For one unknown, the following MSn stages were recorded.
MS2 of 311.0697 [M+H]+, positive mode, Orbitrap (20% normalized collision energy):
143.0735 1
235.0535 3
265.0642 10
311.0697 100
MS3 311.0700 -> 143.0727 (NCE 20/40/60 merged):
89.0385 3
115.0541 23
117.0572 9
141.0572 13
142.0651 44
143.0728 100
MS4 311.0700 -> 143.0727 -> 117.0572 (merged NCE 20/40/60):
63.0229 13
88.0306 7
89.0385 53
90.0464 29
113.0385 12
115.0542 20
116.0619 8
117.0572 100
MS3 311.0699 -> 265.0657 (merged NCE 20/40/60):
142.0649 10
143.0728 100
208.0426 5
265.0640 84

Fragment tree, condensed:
C13H15N2O5S+ -(C3H6NO5S)-> C10H9N+ -(C2H2)-> C8H7N+
C13H15N2O5S+ -(CH2O2)-> C12H13N2O3S+
FORMULA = C13H14N2O5S
SMILES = Cc1ccc(S(=O)(=O)NCC(O)C(=O)O)c2cccnc12
NAME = (2S)-2-hydroxy-3-(8-methylquinoline-5-sulfonamido)propanoic acid
